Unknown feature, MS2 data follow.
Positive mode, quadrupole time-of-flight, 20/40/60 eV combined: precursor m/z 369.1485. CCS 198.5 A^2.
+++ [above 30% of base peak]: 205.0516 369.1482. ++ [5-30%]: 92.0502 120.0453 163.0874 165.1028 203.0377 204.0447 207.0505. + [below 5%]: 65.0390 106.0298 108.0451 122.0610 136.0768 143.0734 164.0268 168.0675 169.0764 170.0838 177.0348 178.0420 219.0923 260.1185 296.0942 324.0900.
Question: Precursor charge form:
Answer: [M+H]+
Question: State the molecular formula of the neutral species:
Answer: C20H21ClN4O
Question: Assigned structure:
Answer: CN(C)Cc1ccc(C(=O)N2CCn3c(cc4c(Cl)cccc43)C2)cn1
